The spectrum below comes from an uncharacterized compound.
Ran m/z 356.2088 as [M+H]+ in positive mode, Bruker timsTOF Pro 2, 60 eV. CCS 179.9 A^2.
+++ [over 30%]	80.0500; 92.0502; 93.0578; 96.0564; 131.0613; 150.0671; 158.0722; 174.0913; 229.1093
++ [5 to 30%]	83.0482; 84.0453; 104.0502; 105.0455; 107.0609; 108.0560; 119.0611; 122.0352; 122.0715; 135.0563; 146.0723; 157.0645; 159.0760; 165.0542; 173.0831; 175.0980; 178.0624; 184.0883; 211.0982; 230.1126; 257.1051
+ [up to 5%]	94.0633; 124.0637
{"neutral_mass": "355.2008", "precursor_ion": "C19H26N5O2+", "fragments": "229.1093 C12H13N4O+, 158.0722 C9H8N3+, 93.0578 C6H7N+, 92.0502 C6H6N+, 80.0500 C5H6N+", "formula": "C19H25N5O2", "smiles": "CCC(CC)N1CC(C(=O)Nc2cnn(Cc3ccncc3)c2)CC1=O"}
